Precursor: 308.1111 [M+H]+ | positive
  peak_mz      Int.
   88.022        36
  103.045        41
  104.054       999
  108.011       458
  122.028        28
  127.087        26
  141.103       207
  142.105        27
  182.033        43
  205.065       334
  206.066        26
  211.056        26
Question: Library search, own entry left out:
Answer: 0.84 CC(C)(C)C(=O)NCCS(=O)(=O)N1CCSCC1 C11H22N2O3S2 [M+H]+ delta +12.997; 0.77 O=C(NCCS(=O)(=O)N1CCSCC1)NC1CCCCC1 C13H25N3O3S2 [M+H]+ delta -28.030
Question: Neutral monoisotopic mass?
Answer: 307.1024
Question: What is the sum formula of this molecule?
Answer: C11H21N3O3S2
Question: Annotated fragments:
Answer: 205.065 C7H13N2O3S+; 141.103 C7H13N2O+; 108.011 C2H6NO2S+; 104.054 C4H10NS+; 103.045 C4H9NS+
Question: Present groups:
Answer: sulfonamide; urea; thioether
Question: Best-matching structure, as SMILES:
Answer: C=C(C)CNC(=O)NCCS(=O)(=O)N1CCSCC1
Question: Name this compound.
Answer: 3-(2-methylprop-2-en-1-yl)-1-[2-(thiomorpholine-4-sulfonyl)ethyl]urea
Question: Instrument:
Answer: Bruker timsTOF Pro 2
Question: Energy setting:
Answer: 40 eV
Question: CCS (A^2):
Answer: 247.5
